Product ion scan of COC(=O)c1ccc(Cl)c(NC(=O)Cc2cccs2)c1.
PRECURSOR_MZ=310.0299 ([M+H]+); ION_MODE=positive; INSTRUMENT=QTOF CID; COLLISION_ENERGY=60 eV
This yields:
large [over 30%]: 97.011. medium [5 to 30%]: 65.039,90.034,99.003,99.026,123.995,126.010,154.005,154.065. small [up to 5%]: 127.018.
CCS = 169.3
